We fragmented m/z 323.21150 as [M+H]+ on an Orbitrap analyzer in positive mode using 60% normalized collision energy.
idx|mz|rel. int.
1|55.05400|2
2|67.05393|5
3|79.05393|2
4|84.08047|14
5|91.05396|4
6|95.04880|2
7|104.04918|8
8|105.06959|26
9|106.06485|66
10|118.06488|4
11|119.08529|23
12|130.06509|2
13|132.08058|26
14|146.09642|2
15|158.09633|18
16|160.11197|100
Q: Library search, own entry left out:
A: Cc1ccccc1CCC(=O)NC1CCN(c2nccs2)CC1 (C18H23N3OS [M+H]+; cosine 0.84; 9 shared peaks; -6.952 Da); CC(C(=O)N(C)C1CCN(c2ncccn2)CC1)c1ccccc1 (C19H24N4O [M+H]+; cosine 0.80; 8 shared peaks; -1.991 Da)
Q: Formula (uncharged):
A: C21H26N2O
Q: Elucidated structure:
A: Cc1ccccc1CCC(=O)NCC1CCCN1c1ccccc1
